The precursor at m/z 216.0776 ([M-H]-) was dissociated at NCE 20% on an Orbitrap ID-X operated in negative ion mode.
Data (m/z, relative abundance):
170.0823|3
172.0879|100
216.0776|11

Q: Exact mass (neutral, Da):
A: 217.0851
Q: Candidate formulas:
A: C11H11N3O2 (-1.2 ppm), C8H15ClF3N (+1.7 ppm), C6H12ClN7 (+2.8 ppm), C6H11F4N3O (+4.8 ppm)
Q: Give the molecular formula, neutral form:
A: C11H11N3O2
Q: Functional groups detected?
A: carboxylic acid, benzene ring, pyrimidine
Q: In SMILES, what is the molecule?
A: CCNc1ncnc2cc(C(=O)O)ccc12
Q: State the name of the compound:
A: 4-(ethylamino)quinazoline-7-carboxylic acid
